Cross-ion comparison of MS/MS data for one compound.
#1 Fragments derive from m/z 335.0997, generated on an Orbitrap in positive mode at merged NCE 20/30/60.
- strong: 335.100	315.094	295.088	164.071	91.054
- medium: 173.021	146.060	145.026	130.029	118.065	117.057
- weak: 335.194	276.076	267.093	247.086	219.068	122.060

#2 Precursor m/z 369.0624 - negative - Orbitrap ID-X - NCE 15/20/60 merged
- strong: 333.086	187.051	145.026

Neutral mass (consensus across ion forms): 334.0924 from 335.0997 as [M+H]+, 334.0930 from 369.0624 as [M+Cl]-
Formula	C17H13F3N2O2
Fragments	from the [M+Cl]- precursor, 333.086 C17H12F3N2O2-
Smiles	CN1C(=O)Cc2cc(NC(=O)c3ccccc3C(F)(F)F)ccc21
